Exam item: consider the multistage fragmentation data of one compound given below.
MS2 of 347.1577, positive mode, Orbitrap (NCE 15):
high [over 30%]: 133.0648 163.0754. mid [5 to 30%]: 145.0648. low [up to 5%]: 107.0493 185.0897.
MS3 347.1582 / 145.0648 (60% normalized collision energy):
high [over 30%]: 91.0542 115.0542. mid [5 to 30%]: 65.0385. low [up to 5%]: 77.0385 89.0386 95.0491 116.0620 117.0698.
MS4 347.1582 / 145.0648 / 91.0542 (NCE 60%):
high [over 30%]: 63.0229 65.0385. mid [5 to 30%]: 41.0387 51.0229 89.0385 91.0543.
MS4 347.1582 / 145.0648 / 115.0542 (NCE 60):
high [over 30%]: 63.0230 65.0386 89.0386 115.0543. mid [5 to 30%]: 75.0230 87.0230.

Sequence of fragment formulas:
C16H22F3N2O3+, minus C6H13F3N2O2 gives C10H9O+, minus C3H2O gives C7H7+
C16H22F3N2O3+, minus C6H13F3N2O2 gives C10H9O+, minus CH2O gives C9H7+
1. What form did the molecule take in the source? [M+H]+
2. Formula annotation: C16H21F3N2O3
3. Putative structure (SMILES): CC(C)C(NC(=O)NC1c2ccccc2OCC1CO)C(F)(F)F
